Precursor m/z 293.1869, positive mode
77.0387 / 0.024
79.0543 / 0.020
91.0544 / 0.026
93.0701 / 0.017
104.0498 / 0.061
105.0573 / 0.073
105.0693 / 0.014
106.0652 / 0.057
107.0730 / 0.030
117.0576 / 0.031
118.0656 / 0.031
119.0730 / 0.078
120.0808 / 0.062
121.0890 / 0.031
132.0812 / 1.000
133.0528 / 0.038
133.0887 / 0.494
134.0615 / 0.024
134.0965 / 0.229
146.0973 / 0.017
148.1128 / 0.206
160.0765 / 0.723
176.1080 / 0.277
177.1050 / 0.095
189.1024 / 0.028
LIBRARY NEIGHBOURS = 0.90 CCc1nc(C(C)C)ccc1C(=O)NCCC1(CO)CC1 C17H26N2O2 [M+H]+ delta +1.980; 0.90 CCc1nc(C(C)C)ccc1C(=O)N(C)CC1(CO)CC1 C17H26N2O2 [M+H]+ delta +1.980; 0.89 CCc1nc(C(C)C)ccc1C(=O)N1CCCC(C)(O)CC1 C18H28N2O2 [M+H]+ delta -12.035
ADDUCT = [M+H]+
FORMULA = C16H24N2O3
PRECURSOR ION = C16H25N2O3+
FRAGMENTS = 160.0765 C10H10NO+, 133.0887 C9H11N+, 132.0812 C9H10N+
SMILES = CCc1nc(C(C)C)ccc1C(=O)NCC1(O)CCOC1
INSTRUMENT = Bruker timsTOF Pro 2
COLLISION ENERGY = 60 eV
CCS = 177.0
